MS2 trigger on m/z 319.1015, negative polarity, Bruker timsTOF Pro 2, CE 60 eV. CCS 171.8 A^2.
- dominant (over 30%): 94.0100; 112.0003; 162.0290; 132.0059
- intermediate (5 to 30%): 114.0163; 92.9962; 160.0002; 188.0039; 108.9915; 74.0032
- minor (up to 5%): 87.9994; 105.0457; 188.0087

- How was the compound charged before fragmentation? [M-H]-
- Fragment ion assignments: 162.0290 C5H3F3N3-, 132.0059 C5HF3N-, 112.0003 C5F2N-
- What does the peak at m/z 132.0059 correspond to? C5HF3N-
- What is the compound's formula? C12H15F3N4O3
- Functional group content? methoxy; urea; morpholine; trifluoromethyl
- Annotation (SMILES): COCC1CN(C(=O)Nc2ccc(C(F)(F)F)nn2)CCO1
